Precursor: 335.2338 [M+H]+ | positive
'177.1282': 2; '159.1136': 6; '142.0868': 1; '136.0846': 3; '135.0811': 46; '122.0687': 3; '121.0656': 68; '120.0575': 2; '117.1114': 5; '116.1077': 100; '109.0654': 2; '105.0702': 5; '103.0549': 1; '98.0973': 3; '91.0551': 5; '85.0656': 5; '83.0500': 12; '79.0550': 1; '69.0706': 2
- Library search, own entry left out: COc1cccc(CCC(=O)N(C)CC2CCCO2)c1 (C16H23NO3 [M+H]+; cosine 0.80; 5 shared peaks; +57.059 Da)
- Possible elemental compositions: C16H31FN2O4 (-0.8 ppm), C19H30N2O3 (+2.6 ppm), C13H31N6O2P (+5.7 ppm), C14H28F2N6O (-8.2 ppm), C17H29F3N2O (+9.9 ppm); 16 CHNOPSFCl formulas within 10 ppm
- Anyone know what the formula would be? C19H30N2O3
- Which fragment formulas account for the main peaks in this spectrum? 159.1136 C7H15N2O2+; 121.0656 C8H9O+; 116.1077 C6H14NO+; 105.0702 C8H9+; 83.0500 C5H7O+
- Diagnostic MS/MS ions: 91.0551 = benzyl/tropylium
- Functional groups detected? methoxy; urea; benzene ring
- Annotation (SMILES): COc1cccc(C(NC(=O)N(C)CC2CCOC2)C(C)(C)C)c1
- MS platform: Bruker timsTOF Pro 2
- Energy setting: 40 eV
- Collision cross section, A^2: 181.9
